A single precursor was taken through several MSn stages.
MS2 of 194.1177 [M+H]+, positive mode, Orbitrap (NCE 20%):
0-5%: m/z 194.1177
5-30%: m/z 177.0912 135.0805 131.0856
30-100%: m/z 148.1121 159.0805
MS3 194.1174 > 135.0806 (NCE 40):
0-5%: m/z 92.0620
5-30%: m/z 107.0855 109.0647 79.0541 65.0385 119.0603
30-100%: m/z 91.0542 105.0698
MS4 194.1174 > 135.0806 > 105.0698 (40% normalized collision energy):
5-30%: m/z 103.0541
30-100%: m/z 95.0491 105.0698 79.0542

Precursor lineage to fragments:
C11H16NO2+ -(C2H5NO)-> C9H11O+ -(CH2O)-> C8H9+
{"formula": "C11H15NO2", "smiles": "Cc1ccc(CC(N)C(=O)O)cc1C"}
